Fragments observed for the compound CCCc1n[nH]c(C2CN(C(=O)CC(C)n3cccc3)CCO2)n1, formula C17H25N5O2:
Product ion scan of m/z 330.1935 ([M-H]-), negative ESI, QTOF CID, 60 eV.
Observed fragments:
66.036	56	C4H4N-
95.049	28	C6H7O-
107.052	6	C7H7O-
108.055	3	C5H6N3-
123.080	80
124.088	75	C6H10N3-
136.088	94	C7H10N3-
138.066	6	C6H8N3O-
149.083	100	C7H9N4-
149.087	16
150.091	56	C9H12NO-
165.115	61	C8H13N4-
177.115	7	C9H13N4-
195.121	4
195.125	18	C9H15N4O-
195.136	5
Ion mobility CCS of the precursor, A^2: 180.9
